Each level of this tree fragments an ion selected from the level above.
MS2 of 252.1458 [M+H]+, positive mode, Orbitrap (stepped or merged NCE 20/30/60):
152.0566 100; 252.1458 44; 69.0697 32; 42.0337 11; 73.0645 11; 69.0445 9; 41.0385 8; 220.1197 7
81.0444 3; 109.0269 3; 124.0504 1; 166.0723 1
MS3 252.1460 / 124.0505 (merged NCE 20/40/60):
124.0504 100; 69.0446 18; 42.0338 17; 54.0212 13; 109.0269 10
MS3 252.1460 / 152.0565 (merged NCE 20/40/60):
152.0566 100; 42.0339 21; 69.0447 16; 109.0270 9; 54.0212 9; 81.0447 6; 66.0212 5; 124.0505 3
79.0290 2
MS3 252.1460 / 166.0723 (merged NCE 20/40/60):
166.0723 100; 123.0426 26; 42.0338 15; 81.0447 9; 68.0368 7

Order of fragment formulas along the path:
C11H18N5O2+, minus C6H12O gives C5H6N5O+
C11H18N5O2+, minus C5H10O gives C6H8N5O+
{"formula": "C11H17N5O2", "smiles": "COC(C)(C)CCn1cnc2c(nnn2C)c1=O"}
